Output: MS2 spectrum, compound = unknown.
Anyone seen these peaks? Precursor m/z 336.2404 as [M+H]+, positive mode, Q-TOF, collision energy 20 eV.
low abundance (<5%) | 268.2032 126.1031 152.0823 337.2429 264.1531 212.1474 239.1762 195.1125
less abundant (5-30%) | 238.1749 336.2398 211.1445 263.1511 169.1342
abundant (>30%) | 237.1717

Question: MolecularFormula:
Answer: C17H29N5O2
Question: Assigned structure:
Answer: CC(C)CNC(=O)N1CCCC(C(=O)N(C)CCn2cccn2)C1
